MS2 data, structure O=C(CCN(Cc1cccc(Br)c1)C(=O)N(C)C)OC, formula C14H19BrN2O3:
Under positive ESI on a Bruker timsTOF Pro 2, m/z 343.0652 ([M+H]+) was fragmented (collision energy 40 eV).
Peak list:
tall [above 30% of base peak] at m/z 168.965 [C7H6Br+].
medium [5-30%] at m/z 72.045 [C3H6NO+] / 223.971 [C9H7BrNO+].
short [below 5%] at m/z 90.047 [C7H6+].
Collision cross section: 164.2
